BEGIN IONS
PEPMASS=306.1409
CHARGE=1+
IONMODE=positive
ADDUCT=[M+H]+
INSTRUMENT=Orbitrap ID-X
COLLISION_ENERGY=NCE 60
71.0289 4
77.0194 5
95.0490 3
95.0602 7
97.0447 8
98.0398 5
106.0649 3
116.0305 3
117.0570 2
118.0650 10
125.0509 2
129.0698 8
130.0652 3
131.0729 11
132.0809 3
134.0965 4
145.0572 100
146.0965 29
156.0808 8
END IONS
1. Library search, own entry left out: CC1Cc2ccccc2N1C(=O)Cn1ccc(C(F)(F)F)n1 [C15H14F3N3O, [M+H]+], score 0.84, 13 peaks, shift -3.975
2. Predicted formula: C16H17F2N3O
3. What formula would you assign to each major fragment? 156.0808 C11H10N+, 146.0965 C10H12N+, 145.0572 C6H7F2N2+, 134.0965 C9H12N+, 131.0729 C9H9N+, 118.0650 C8H8N+, 98.0398 C5H5FN+, 95.0602 C5H7N2+
4. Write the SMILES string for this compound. Cc1cc(C(F)F)nn1CC(=O)N1c2ccccc2CC1C
5. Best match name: 1-{[3-(difluoromethyl)-5-methyl-1H-pyrazol-1-yl]acetyl}-2-methylindoline
